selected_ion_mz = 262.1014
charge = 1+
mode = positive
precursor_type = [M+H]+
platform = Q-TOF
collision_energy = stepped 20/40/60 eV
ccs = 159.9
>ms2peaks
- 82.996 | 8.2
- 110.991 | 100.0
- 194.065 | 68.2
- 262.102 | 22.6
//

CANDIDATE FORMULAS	C13H15N3OS (+2.1 ppm), C8H10F3N7 (-3.3 ppm), C7H18Cl2FN5 (+6.9 ppm); 23 CHNOPSFCl formulas within 10 ppm
FORMULA	C13H15N3OS
PRECURSOR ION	C13H16N3OS+
FRAGMENTS	194.065 C10H12NOS+; 110.991 C5H3OS+; 82.996 C4H3S+
SMILES	O=C(c1ccsc1)N1CCCC(n2ccnc2)C1
